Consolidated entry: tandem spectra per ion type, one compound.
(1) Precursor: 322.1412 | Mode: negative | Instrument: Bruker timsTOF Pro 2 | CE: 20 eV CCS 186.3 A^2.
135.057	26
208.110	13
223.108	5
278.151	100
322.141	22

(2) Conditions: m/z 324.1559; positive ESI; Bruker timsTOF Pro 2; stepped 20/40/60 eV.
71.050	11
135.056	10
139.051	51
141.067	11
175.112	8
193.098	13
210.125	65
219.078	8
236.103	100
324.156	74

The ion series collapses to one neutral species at 323.1485 from 322.1412 as [M-H]-, 323.1486 from 324.1559 as [M+H]+.
Q: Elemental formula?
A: C15H21N3O5
Q: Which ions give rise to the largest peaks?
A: from the [M-H]- precursor, 278.151 C14H20N3O3-; 208.110 C10H14N3O2-; 135.057 C7H7N2O-
Q: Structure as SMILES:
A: Cn1nc(C2CCCN(C(=O)OC3CCOC3)C2)cc1C(=O)O
